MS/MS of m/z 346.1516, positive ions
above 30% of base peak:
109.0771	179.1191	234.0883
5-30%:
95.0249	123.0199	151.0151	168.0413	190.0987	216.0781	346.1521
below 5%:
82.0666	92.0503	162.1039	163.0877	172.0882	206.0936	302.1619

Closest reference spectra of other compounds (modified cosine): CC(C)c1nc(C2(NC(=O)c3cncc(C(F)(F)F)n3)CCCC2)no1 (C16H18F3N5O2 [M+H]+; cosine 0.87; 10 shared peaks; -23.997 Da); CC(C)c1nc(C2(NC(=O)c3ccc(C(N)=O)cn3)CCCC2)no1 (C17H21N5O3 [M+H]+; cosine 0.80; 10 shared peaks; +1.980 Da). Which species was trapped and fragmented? [M+H]+. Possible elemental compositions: C16H19N5O4 (+1.8 ppm), C11H20ClN9O2 (+4.3 ppm), C12H25ClFN3O5 (-6.8 ppm), C16H20ClN7 (-7.4 ppm), C18H23ClF3N (-8.1 ppm); 54 CHNOPSFCl formulas within 10 ppm. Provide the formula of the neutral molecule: C16H19N5O4. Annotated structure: CC(C)c1nc(C2(NC(=O)c3cnc(C(=O)O)cn3)CCCC2)no1. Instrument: Bruker timsTOF Pro 2. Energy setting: 20/40/60 eV combined. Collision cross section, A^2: 184.8.
